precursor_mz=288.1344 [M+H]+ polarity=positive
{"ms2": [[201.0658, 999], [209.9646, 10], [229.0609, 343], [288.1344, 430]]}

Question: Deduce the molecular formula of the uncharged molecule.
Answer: C15H17N3O3
Question: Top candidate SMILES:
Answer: CC(C)NC(=O)CNC(=O)c1ccnc(-c2ccco2)c1
Question: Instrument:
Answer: Orbitrap ID-X
Question: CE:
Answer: NCE 20%
